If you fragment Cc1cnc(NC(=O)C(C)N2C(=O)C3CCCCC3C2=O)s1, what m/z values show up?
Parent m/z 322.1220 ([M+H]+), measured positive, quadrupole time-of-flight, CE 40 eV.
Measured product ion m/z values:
67.054 2 C5H7+
70.029 14 C3H4NO+
81.070 11 C6H9+
109.065 8 C7H9O+
109.101 16
115.033 23 C4H7N2S+
124.113 6 C8H14N+
152.107 8 C9H14NO+
180.103 100 C10H14NO2+
Ion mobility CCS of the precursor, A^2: 175.1
